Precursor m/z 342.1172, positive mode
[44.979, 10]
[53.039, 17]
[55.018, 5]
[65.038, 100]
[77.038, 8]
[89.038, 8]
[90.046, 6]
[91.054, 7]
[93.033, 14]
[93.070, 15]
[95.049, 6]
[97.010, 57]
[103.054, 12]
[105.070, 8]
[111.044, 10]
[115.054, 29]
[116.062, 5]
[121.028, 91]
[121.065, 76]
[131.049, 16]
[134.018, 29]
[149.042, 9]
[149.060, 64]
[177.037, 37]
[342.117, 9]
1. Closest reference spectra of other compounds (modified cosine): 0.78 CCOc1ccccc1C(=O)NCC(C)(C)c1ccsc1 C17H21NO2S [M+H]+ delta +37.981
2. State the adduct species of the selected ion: [M+H]+
3. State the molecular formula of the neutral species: C19H19NO3S
4. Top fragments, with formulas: 121.065 C8H9O+, 121.028 C7H5O2+, 65.038 C5H5+
5. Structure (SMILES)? CCOc1ccccc1C(=O)N(Cc1ccoc1)Cc1cccs1
6. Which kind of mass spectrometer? Orbitrap ID-X, MSn scans merged into one pseudo-MS2
7. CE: stepped or merged NCE 15/20/40/60
